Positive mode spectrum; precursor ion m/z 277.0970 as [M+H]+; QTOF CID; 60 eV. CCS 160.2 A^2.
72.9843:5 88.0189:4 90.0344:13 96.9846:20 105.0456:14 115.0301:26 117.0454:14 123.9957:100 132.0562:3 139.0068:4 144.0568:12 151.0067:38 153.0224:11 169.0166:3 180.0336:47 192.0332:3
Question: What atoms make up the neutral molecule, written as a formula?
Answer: C12H13ClN6
Question: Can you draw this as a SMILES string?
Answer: Cc1nc(NCCCn2ccnn2)c(Cl)cc1C#N
